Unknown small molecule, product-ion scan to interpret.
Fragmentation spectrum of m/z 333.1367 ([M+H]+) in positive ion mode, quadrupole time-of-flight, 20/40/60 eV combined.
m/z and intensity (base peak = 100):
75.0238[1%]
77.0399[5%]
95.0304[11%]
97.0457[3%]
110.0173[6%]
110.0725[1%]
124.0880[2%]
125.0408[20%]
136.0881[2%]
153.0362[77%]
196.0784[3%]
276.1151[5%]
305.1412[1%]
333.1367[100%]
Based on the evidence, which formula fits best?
C16H17FN4O3
Which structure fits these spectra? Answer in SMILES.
COc1cc(C(=O)N2CCN(c3cnn(C)c3)C(=O)C2)ccc1F
